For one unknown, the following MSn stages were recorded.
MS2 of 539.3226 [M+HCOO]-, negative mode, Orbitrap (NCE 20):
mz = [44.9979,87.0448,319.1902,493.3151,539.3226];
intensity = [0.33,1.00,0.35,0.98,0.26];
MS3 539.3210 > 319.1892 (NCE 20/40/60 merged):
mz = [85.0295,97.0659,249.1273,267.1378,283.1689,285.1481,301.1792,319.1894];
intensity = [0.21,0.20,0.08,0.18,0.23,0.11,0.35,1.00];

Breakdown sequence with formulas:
C29H47O9- -(C10H20O5)-> C19H27O4-
FORMULA: C28H46O7
CLASS: Bile acids, alcohols and derivatives
NAME: Panuosterone
SMILES: CC(C)C(C)(O)CC(O)C(C)(O)C1CCC2(O)C3=CC(=O)C4CC(O)C(O)CC4(C)C3CCC12C
